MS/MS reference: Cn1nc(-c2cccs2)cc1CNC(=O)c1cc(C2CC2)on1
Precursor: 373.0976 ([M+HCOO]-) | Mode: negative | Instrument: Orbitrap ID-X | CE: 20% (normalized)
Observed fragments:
44.998=0.73
108.045=1.00 C6H6NO-
327.090=0.48
